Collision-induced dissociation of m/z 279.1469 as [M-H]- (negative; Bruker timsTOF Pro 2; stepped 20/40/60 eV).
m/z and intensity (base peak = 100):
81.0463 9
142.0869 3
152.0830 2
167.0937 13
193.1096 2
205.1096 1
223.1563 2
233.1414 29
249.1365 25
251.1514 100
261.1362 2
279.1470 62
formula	C13H20N4O3
groups	amide; lactam; alcohol; pyrazole
smiles	Cn1nccc1CNC(=O)CN1CCCCC(O)C1=O
